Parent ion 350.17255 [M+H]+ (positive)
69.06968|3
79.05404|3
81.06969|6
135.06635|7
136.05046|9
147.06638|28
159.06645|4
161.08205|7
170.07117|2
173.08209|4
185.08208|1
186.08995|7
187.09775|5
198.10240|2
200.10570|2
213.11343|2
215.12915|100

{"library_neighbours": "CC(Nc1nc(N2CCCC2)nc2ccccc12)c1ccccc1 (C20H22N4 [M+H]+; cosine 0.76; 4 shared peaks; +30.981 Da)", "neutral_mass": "349.1651", "candidate_formulas": "C18H19N7O (+0.5 ppm), C12H26F3N3O3S (+1.7 ppm), C17H24ClN5O (-4.8 ppm); 25 CHNOPSFCl formulas within 5 ppm", "formula": "C18H19N7O", "smiles": "c1cn2nc(OCC3CCN(c4ccn5nccc5n4)CC3)ccc2n1", "instrument": "Orbitrap ID-X", "collision_energy": "NCE 60%"}
